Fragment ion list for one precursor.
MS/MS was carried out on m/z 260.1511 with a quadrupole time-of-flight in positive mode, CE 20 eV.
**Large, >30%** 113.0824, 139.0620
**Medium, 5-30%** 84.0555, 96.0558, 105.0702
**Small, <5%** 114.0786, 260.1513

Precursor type [M+H]+; M(neutral) = 260.1511 - 1.0073 = 259.1438 Da.
Got 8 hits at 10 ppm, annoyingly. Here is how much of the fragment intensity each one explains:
C13H17N5O +2.0 ppm, 100%
C10H18FN5O2 -2.4 ppm, 100%
C11H22N3O2P -4.4 ppm, 100%
Tie-break: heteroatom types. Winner C13H17N5O (+2.0 ppm, RDBE 8); runner-up C10H18FN5O2 needs more element kinds.
Main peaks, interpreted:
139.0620 C5H7N4O+, loss of C8H11N
113.0824 C4H9N4+, loss of C9H9NO
105.0702 C8H9+, loss of C5H9N5O
96.0558 C4H6N3+, loss of C9H12N2O
84.0555 C3H6N3+, loss of C10H12N2O
Assigned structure Cc1cccc(CNC(=O)NCc2nncn2C)c1; molecular formula C13H17N5O.
